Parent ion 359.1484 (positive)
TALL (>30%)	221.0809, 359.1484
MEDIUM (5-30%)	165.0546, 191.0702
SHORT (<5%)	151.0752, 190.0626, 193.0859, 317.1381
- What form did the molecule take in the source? [M+H]+
- Formula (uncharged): C20H22O6
- Which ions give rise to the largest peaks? 221.0809 C12H13O4+, 191.0702 C11H11O3+, 165.0546 C9H9O3+
- What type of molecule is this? Chalcones and dihydrochalcones
- In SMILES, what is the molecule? COc1ccc(C(=O)C=Cc2cc(OC)c(OC)c(OC)c2)cc1OC
- What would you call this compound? MD2-IN-1
- MS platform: Orbitrap ID-X
- Which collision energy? 20% (normalized)
